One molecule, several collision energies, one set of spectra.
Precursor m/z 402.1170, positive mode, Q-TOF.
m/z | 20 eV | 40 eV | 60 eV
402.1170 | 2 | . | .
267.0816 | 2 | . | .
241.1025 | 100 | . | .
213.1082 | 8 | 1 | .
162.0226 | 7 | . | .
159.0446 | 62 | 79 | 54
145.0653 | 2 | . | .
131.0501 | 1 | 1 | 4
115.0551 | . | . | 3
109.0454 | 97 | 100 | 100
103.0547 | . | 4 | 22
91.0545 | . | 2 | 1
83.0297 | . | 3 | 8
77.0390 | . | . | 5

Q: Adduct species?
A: [M+H]+
Q: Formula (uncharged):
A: C21H20FNO4S
Q: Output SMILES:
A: C1(N(Cc2ccccc2F)C(=O)c2oc3ccccc3c2C)CCS(=O)(=O)C1
Q: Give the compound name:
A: N-(1,1-dioxo-1lambda6-thiolan-3-yl)-N-[(2-fluorophenyl)methyl]-3-methyl-1-benzofuran-2-carboxamide
